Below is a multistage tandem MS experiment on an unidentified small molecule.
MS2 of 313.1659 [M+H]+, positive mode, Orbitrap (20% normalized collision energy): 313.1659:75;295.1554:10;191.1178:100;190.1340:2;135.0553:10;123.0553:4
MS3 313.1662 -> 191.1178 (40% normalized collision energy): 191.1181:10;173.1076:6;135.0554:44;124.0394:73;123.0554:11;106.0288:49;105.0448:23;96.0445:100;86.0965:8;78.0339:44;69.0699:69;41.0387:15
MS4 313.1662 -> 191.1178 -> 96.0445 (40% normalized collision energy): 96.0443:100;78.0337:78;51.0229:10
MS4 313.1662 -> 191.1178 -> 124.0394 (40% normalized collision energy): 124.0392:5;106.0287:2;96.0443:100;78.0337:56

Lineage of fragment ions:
C17H21N4O2+ -(C6H6N2O)-> C11H15N2O+ -(C6H9N)-> C5H6NO+
Q: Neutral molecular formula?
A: C17H20N4O2
Q: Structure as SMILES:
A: O=C(NCCCCCNC(=O)c1ccccn1)c1ccccn1
